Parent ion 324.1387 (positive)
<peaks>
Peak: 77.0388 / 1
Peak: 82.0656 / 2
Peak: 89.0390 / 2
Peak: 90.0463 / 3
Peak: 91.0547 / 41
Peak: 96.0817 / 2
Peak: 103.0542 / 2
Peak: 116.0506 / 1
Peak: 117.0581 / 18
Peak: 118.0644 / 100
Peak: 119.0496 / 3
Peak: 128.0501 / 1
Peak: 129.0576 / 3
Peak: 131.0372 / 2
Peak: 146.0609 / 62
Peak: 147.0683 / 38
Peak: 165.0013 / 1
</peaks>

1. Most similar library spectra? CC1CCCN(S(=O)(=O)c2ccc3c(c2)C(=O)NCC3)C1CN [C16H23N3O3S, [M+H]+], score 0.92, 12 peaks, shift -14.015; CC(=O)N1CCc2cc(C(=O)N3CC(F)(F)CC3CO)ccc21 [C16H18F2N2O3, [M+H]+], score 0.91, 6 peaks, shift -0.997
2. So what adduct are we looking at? [M+H]+
3. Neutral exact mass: 323.1304
4. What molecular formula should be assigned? C15H21N3O3S
5. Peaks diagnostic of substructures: 91.0547 = benzyl/tropylium
6. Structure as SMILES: CC1CC(N)CCN1S(=O)(=O)c1ccc2c(c1)C(=O)NCC2
7. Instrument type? Bruker timsTOF Pro 2
8. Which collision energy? 60 eV
9. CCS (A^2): 172.7
